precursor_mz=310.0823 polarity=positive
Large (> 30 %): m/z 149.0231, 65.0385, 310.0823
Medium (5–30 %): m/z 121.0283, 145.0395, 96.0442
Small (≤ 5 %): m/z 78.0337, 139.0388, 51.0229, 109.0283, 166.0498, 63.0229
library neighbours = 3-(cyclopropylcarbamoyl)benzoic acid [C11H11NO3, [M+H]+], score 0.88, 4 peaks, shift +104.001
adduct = [M+H]+
candidate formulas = C16H11N3O4 (+0.2 ppm), C9H17ClN5O3P (-2.4 ppm), C17H7N7 (-4.1 ppm), C19H10F3N (-4.9 ppm); 26 CHNOPSFCl formulas within 5 ppm
formula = C16H11N3O4
fragments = 149.0231 C8H5O3+; 145.0395 C8H5N2O+; 121.0283 C7H5O2+; 78.0337 C5H4N+; 65.0385 C5H5+
groups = amide, benzene ring, pyridine
smiles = O=C(Nc1cc(-c2ccccn2)no1)c1ccc2c(c1)OCO2
name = N-[3-(PYRIDIN-2-YL)-1,2-OXAZOL-5-YL]-2H-1,3-BENZODIOXOLE-5-CARBOXAMIDE
instrument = Orbitrap ID-X, MSn scans merged into one pseudo-MS2
collision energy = NCE 20/30/40/60 merged
